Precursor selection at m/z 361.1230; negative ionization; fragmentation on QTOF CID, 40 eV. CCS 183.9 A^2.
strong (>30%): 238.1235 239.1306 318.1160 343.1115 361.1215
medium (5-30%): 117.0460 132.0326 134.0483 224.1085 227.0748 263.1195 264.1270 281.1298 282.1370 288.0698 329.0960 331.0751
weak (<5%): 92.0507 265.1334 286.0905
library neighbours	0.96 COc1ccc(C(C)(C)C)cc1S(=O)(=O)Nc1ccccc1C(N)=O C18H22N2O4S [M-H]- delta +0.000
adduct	[M-H]-
neutral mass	362.1300
formula	C18H22N2O4S
smiles	COc1cc(C)c(C(C)C)cc1S(=O)(=O)Nc1ccccc1C(N)=O
